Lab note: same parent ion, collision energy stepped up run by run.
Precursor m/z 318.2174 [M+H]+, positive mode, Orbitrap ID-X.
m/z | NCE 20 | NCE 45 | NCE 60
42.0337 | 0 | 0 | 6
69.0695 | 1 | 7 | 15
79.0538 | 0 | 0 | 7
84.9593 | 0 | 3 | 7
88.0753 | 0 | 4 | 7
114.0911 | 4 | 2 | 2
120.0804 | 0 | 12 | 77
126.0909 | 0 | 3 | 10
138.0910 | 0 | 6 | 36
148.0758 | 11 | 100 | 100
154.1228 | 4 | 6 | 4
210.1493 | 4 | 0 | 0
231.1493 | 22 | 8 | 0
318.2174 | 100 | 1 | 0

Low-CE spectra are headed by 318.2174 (C18H28N3O2+); high-CE spectra are headed by 148.0758 (C9H10NO+).
- For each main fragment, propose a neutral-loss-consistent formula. 231.1493 C14H19N2O+; 148.0758 C9H10NO+; 138.0910 C8H12NO+; 120.0804 C8H10N+; 69.0695 C5H9+
- Composition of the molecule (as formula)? C18H27N3O2
- Structure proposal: CN(C)c1cccc(C(=O)NCC2(N3CCOCC3)CCC2)c1
